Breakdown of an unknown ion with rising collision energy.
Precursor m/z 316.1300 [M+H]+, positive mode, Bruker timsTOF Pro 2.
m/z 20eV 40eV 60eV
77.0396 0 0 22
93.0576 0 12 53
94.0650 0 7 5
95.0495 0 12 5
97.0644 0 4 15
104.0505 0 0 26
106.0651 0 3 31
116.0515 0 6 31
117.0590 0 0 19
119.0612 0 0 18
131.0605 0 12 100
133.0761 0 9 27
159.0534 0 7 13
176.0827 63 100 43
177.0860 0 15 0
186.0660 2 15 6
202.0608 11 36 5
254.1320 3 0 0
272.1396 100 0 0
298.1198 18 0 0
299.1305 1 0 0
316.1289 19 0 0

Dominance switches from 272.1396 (C15H18N3O2+) to 131.0605 (C8H7N2+) across the collision energy range.
Peak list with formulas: 298.1198 C16H16N3O3+, 272.1396 C15H18N3O2+, 202.0608 C10H8N3O2+, 186.0660 C10H8N3O+, 176.0827 C9H10N3O+, 133.0761 C8H9N2+, 131.0605 C8H7N2+, 104.0505 C7H6N+. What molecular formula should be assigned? C16H17N3O4. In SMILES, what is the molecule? CC1(C)CC1(C(=O)O)C(=O)Nc1cccc(-n2cc[nH]c2=O)c1.
